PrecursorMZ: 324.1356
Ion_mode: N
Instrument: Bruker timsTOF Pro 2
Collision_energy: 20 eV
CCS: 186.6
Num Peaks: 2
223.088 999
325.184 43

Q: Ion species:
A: [M-H]-
Q: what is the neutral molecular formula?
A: C18H19N3O3
Q: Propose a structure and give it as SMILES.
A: O=C(Nc1ccncc1)C(Cc1ccccc1)N1CCCOC1=O
